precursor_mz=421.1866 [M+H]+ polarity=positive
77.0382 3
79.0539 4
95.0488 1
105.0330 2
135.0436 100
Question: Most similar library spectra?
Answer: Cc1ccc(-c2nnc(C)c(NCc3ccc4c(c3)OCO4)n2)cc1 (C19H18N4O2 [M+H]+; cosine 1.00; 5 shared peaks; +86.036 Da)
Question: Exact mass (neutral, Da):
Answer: 420.1798
Question: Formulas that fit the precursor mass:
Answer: C23H24N4O4 (-1.0 ppm), C15H26ClFN8O3 (-1.7 ppm), C14H33ClN4O6S (-3.8 ppm), C12H27ClF2N8O4 (-4.4 ppm); 74 CHNOPSFCl formulas within 5 ppm
Question: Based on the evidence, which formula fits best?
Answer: C23H24N4O4
Question: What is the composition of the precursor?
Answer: C23H25N4O4+
Question: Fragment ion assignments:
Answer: 135.0436 C8H7O2+, 79.0539 C6H7+, 77.0382 C6H5+
Question: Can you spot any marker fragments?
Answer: 135.0436 = methylenedioxybenzyl or methoxybenzoyl, 77.0382 = phenyl
Question: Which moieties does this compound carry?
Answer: ester, tertiary amine, benzene ring, piperazine, pyrimidine
Question: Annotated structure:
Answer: CCOC(=O)c1nc(N2CCN(Cc3ccc4c(c3)OCO4)CC2)c2ccccc2n1
Question: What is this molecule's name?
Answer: ETHYL 4-{4-[(2H-1,3-BENZODIOXOL-5-YL)METHYL]PIPERAZIN-1-YL}QUINAZOLINE-2-CARBOXYLATE
Question: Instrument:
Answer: Orbitrap ID-X
Question: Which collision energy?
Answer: NCE 60%
